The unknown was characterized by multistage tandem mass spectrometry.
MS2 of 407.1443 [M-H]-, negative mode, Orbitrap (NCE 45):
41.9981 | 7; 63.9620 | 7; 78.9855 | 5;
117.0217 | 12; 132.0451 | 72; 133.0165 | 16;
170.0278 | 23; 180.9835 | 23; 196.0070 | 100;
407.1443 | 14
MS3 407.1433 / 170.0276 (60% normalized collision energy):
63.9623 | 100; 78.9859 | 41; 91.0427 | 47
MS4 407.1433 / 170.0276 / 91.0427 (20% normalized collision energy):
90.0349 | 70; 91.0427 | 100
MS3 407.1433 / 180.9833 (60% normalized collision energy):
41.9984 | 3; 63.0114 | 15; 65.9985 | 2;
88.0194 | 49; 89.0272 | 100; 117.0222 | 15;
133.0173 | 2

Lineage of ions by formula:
C23H23N2O3S-, minus C16H15NO gives C7H8NO2S-, minus CH3O2S gives C6H5N-
C23H23N2O3S-, minus C16H20N gives C7H3NO3S-
Empirical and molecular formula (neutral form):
C23H24N2O3S
Best-matching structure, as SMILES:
c1(C2CCN(C(=O)Nc3cccc(S(C)(=O)=O)c3)CC2)cccc2ccccc12
